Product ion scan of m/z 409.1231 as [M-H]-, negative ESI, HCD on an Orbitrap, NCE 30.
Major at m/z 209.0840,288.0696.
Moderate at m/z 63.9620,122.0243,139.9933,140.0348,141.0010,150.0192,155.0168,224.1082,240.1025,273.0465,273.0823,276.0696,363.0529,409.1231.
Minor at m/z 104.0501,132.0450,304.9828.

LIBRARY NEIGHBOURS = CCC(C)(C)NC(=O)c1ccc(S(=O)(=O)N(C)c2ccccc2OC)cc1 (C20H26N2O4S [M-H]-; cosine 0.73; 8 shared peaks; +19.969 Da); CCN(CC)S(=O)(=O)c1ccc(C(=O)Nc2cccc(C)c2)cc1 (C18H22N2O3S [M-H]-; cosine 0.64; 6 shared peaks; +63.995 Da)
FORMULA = C22H22N2O4S
SMILES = COc1ccccc1N(C)S(=O)(=O)c1ccc(C(=O)NCc2ccccc2)cc1
